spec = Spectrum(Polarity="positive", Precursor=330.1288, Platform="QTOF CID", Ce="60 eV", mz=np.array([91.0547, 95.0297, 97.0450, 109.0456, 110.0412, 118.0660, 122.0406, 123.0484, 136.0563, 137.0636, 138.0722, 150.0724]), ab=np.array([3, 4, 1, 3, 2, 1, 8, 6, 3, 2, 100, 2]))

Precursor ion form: [M+H]+
Computed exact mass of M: 329.1209
Product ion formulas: 138.0722 C8H9FN+, 136.0563 C8H7FN+, 122.0406 C7H5FN+, 95.0297 C6H4F+
Looking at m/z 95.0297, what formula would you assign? C6H4F+
Which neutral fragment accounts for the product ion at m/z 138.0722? C6H12N2O3S
Do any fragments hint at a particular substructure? 109.0456 = fluorobenzyl
Based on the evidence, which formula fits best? C14H20FN3O3S
Rings/DBs: 6
What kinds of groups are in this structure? aniline nitrogen; sulfonamide; benzene ring; piperazine; morpholine; aryl fluoride
Give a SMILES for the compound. O=S(=O)(N1CCOCC1)N1CCN(c2ccc(F)cc2)CC1
